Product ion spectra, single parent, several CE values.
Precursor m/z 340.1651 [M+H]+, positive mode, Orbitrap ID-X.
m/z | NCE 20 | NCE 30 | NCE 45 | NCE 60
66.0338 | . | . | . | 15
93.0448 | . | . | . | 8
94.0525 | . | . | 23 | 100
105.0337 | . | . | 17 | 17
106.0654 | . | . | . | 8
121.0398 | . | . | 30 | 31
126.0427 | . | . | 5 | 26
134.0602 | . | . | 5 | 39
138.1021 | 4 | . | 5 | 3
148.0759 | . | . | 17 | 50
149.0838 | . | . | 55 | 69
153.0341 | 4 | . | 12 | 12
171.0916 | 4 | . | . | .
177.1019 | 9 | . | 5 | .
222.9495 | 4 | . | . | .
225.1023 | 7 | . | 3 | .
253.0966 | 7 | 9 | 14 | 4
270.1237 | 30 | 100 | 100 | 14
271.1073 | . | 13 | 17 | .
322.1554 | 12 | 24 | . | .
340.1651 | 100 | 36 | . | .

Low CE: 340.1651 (C19H22N3O3+) most intense. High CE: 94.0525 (C5H6N2+) most intense.
What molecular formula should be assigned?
C19H21N3O3
Q: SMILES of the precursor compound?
COc1ccc2c(c1)CCN2C(=O)c1ccnc(NC(=O)C(C)C)c1
